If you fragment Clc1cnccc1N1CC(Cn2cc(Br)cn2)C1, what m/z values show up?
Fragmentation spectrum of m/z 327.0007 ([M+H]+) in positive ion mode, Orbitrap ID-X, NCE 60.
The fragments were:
93.057	6	C6H7N+
105.045	2	C6H5N2+
114.010	6	C5H5ClN+
118.065	2	C8H8N+
119.060	19	C7H7N2+
120.068	6	C7H8N2+
129.021	11	C5H6ClN2+
141.021	100	C6H6ClN2+
143.037	2	C6H8ClN2+
145.076	16	C9H9N2+
146.084	3	C9H10N2+
158.955	48	C4H4BrN2+
166.029	6	C8H7ClN2+
169.053	5	C8H10ClN2+
170.968	2	C6H6BrN+
181.053	9	C9H10ClN2+
184.971	5	C6H6BrN2+
198.986	23	C7H8BrN2+
